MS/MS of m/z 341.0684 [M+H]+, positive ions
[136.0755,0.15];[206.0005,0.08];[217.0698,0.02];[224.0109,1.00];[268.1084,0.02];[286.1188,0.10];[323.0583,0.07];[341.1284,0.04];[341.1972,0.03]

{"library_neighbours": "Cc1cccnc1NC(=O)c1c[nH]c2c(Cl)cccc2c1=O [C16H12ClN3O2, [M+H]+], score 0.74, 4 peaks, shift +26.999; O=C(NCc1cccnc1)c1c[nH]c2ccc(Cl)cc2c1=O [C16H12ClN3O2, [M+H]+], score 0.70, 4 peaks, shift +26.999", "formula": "C18H13ClN2O3", "precursor_ion": "C18H14ClN2O3+", "fragments": "323.0583 C18H12ClN2O2+; 206.0005 C10H5ClNO2+; 136.0755 C8H10NO+", "instrument": "Orbitrap ID-X", "collision_energy": "NCE 30%"}
